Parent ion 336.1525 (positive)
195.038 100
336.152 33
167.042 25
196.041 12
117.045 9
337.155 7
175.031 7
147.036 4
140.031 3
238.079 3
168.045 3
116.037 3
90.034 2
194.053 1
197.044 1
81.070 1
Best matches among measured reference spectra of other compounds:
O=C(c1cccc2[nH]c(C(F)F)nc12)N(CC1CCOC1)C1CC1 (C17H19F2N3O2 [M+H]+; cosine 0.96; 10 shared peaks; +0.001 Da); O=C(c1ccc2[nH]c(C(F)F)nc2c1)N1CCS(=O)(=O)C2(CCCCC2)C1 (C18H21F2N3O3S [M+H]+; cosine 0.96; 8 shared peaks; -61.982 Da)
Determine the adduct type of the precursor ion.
[M+H]+
Which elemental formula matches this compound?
C17H19F2N3O2
Propose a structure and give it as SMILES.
O=C(c1ccc2[nH]c(C(F)F)nc2c1)N1CCOCC1C1CCC1
Instrument:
Bruker timsTOF Pro 2
CE:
20/40/60 eV combined
CCS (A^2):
178.7
